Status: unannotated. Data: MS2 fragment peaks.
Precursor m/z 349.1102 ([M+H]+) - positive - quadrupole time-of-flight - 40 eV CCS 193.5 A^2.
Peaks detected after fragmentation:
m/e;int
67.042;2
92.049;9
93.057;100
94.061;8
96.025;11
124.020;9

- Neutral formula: C19H13FN4O2
- Enter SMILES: c1ccc(OCc2cccnc2)cc1-c1noc(-c2cncc(F)c2)n1
- What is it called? 3-fluoro-5-(3-{3-[(pyridin-3-yl)methoxy]phenyl}-1,2,4-oxadiazol-5-yl)pyridine
